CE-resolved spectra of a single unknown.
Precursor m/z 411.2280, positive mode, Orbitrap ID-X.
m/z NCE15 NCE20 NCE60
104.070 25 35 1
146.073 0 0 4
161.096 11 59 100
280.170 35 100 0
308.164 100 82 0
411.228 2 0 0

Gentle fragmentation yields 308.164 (C20H22NO2+) as the main ion, while stronger fragmentation makes 161.096 (C11H13O+) the main ion.
{"adduct": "[M+H]+", "formula": "C24H30N2O4", "smiles": "COC(=O)CCNC(=O)C(Cc1ccccc1)NC(=O)c1ccc(C(C)(C)C)cc1"}
